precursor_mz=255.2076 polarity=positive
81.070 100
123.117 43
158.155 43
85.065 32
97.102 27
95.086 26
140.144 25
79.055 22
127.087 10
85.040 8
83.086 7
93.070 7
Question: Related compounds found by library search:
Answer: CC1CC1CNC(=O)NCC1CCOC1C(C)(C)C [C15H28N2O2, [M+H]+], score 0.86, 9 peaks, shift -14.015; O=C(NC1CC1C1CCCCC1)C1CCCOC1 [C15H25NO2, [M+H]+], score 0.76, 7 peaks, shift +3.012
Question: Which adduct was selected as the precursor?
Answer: [M+H]+
Question: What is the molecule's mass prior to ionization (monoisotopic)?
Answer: 254.1994
Question: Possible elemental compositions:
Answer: C14H26N2O2 (+3.5 ppm), C7H23FN8O (+9.6 ppm)
Question: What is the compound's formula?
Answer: C14H26N2O2
Question: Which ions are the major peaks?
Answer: 158.155 C9H20NO+, 123.117 C9H15+, 97.102 C7H13+, 85.065 C5H9O+, 81.070 C6H9+
Question: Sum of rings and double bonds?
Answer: 3
Question: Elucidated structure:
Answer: CC(C)(C)C1OCCC1CNC(=O)NCC1CC1
Question: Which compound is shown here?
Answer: 1-{[(2S,3R)-2-tert-butyloxolan-3-yl]methyl}-3-(cyclopropylmethyl)urea
Question: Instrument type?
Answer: Bruker timsTOF Pro 2
Question: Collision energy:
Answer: 40 eV
Question: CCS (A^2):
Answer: 162.1
